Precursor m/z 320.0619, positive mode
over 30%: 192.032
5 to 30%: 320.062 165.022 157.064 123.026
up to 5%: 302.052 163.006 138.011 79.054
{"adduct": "[M+H]+", "formula": "C15H14ClN3OS", "precursor_ion": "C15H15ClN3OS+", "groups": "alcohol, benzene ring, thiophene, pyrimidine, aryl chloride", "smiles": "OC(CCNc1ncnc2ccc(Cl)cc12)c1ccsc1", "instrument": "Orbitrap ID-X", "collision_energy": "merged NCE 20/30/60"}
